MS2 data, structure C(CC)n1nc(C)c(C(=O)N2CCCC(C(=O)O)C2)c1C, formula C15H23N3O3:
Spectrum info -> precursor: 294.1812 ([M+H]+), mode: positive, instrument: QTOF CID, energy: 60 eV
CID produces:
#m/z интенсивность
67.054 2.1
82.028 5.0
84.081 13.2
95.061 7.3
122.047 3.2
123.056 100.0
165.103 2.7
CCS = 168.9
